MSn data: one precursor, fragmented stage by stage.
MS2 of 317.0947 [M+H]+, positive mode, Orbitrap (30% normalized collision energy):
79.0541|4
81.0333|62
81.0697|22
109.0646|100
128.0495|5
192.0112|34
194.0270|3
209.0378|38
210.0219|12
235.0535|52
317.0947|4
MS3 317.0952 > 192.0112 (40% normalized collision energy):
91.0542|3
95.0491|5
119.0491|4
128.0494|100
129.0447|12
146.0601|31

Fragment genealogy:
C16H17N2O3S+ -(C7H11NO)-> C9H6NO2S+
1. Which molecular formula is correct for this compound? C16H16N2O3S
2. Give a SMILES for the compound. CC(Cc1ccoc1)NS(=O)(=O)c1cccc2cccnc12
